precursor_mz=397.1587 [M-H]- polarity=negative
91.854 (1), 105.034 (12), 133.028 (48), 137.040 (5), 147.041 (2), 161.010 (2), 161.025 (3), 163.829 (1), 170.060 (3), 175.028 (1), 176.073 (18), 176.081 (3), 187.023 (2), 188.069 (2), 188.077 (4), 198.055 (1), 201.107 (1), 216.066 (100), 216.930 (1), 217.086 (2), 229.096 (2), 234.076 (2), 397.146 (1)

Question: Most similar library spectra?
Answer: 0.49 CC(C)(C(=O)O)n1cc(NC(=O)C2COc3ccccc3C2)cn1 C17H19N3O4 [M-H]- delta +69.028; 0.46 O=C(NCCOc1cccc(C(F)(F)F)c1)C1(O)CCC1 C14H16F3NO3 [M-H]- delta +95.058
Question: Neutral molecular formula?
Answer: C22H23FN2O4
Question: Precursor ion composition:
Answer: C22H22FN2O4-
Question: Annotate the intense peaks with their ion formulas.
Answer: 216.066 C12H10NO3-, 137.040 C8H6FO-, 133.028 C8H5O2-, 105.034 C7H5O-
Question: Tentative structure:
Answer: O=C(NC1CC1)c1cccc(OCC(=O)N2CCOC(c3ccc(F)cc3)C2)c1
Question: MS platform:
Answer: Bruker timsTOF Pro 2
Question: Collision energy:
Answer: stepped 20/40/60 eV
Question: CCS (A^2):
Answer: 193.8
